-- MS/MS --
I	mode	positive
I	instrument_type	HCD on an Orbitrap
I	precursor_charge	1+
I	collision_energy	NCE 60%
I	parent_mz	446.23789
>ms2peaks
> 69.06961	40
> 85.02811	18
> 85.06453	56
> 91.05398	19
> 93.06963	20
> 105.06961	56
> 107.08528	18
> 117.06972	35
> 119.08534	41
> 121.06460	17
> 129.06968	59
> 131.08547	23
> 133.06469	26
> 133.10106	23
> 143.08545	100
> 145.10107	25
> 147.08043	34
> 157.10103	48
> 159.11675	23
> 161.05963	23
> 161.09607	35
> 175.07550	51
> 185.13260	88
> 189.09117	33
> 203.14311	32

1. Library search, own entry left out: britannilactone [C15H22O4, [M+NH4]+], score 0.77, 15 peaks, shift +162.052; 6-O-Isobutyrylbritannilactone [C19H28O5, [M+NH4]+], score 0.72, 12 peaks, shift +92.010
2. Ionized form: [M+NH4]+
3. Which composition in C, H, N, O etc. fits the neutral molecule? C21H32O9
4. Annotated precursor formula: C21H36NO9+
5. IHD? 6
6. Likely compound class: Lipids and lipid-like molecules > Prenol lipids > Terpene lactones
7. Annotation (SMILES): C=C1C(=O)OC2CC(C)=C(C(C)CCCOC3OC(CO)C(O)C(O)C3O)C(O)C12
